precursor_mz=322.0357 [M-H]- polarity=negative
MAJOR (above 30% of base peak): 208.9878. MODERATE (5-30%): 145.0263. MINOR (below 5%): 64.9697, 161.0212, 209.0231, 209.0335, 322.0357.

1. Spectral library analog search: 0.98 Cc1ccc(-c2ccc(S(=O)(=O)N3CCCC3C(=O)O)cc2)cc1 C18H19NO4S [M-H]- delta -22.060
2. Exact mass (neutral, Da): 323.0439
3. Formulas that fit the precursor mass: C13H5F4N5O (-0.1 ppm), C9H11ClFN5O5 (-0.9 ppm), C12H12F3NO4S (-2.9 ppm); 43 CHNOPSFCl formulas within 5 ppm
4. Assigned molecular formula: C12H12F3NO4S
5. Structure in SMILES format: O=C(O)C1CCCN1S(=O)(=O)c1cccc(C(F)(F)F)c1
6. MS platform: Orbitrap ID-X
7. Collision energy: NCE 30%
